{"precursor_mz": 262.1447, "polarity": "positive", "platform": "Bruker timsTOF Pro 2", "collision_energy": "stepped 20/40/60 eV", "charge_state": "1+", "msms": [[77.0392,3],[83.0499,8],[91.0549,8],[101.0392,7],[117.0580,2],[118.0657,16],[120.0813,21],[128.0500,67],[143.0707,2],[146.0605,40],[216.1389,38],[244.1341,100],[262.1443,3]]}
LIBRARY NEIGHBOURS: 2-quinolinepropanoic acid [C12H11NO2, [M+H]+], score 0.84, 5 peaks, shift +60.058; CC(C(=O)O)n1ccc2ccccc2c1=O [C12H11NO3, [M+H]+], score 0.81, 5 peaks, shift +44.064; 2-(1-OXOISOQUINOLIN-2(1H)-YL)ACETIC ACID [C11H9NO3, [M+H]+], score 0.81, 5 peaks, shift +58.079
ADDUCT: [M+H]+
CANDIDATE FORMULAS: C12H20FNO4 (-0.8 ppm), C8H19N7OS (+0.9 ppm), C15H19NO3 (+3.6 ppm), C13H16FN5 (-5.9 ppm), C9H20N5O2P (+7.5 ppm); 10 CHNOPSFCl formulas within 10 ppm
FORMULA: C15H19NO3
FRAGMENTS: 244.1341 C15H18NO2+; 146.0605 C9H8NO+; 128.0500 C9H6N+
DIAGNOSTIC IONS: 91.0549 = benzyl/tropylium; 77.0392 = phenyl
SMILES: C(C(=O)N1CCc2ccccc21)C(C)(C)CC(=O)O
